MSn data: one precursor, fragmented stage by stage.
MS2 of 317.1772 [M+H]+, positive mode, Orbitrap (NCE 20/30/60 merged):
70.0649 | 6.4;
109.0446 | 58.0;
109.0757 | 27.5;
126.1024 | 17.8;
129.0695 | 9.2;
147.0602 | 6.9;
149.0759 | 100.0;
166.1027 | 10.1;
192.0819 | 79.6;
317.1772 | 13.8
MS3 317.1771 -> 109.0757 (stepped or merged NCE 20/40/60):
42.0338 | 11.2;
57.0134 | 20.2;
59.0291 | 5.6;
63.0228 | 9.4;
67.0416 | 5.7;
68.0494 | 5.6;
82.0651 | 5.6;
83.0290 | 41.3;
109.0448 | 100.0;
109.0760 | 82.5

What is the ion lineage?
C17H22FN4O+ -(C11H13FN2O)-> C6H9N2+
Q: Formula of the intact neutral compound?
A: C17H21FN4O
Q: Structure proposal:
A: Cn1cc(CCNC(=O)N2CCCC2c2ccc(F)cc2)cn1
